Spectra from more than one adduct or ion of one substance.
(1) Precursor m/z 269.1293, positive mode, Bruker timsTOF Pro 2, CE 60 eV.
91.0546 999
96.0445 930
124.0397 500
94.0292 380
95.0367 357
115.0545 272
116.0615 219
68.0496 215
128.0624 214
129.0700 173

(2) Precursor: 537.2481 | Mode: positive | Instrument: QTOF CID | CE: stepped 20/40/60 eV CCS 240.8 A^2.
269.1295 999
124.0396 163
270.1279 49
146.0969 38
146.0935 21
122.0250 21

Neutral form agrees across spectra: 268.1220 from 269.1293 as [M+H]+; 268.1204 from 537.2481 as [2M+H]+.
{"formula": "C16H16N2O2", "fragments": "from the [2M+H]+ precursor, 269.1295 C16H17N2O2+, 146.0969 C10H12N+, 124.0396 C6H6NO2+", "smiles": "O=C(c1cncc(O)c1)N1CCC(c2ccccc2)C1"}
